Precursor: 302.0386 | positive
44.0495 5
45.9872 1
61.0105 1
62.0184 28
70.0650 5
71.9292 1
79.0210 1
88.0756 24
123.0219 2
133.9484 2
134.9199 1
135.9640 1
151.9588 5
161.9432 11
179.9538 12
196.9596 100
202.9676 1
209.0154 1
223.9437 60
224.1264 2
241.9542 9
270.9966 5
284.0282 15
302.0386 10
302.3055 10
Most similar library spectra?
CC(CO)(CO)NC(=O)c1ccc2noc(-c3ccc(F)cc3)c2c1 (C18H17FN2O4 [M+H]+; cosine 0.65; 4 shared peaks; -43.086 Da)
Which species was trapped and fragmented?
[M+H]+
So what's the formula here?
C12H16BrNO3
Which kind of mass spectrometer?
Orbitrap ID-X
Collision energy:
20% (normalized)
